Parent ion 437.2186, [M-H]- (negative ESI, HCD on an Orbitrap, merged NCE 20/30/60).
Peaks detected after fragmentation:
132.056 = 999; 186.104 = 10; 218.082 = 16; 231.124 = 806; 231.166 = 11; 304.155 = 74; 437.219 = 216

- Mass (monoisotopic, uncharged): 438.2267
- Determine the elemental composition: C24H30N4O4
- Assign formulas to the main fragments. 304.155 C17H22NO4-; 231.124 C12H15N4O-; 132.056 C7H6N3-
- Ring/double-bond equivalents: 12
- Substructures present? amide; benzene ring; imidazole
- Annotated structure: CCCC(NC(=O)Cc1ccc(OCC)c(OCC)c1)C(=O)Nc1nc2ccccc2[nH]1
- Which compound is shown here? N-(1H-1,3-BENZODIAZOL-2-YL)-2-[2-(3,4-DIETHOXYPHENYL)ACETAMIDO]PENTANAMIDE
